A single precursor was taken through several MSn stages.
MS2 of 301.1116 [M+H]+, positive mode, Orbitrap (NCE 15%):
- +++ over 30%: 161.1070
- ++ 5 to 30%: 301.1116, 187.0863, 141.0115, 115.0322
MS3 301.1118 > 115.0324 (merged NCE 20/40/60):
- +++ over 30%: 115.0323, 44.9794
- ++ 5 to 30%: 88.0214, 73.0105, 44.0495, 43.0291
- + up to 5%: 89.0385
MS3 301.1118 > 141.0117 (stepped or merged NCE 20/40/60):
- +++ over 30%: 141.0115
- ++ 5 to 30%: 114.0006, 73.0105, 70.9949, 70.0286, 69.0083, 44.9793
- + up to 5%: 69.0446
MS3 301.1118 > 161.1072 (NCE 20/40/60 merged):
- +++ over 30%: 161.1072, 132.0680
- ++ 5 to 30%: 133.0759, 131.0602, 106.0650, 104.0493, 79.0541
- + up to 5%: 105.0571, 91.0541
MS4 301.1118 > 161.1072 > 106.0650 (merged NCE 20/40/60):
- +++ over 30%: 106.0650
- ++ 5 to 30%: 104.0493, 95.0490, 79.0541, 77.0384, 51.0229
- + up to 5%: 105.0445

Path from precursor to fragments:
C15H17N4OS+ -(C11H10N2O)-> C4H7N2S+
C15H17N4OS+ -(C10H12N2)-> C5H5N2OS+
C15H17N4OS+ -(C5H4N2OS)-> C10H13N2+ -(C3H5N)-> C7H8N+
1. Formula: C15H16N4OS
2. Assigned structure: CCn1cc(NC(=O)Nc2nc(C)cs2)c2ccccc21
